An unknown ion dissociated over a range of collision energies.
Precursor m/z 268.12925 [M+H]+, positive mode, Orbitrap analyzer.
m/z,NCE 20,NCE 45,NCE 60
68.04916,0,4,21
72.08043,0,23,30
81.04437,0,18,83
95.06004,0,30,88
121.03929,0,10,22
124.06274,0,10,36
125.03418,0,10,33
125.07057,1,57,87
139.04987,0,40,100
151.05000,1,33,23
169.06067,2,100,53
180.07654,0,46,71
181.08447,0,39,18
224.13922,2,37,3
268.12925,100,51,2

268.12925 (C12H18N3O4+) dominates at low energy and 139.04987 (C6H7N2O2+) at high energy.
formula: C12H17N3O4
smiles: c1nc2n(c1C(=O)N(CCC)CC(=O)O)CCOC2
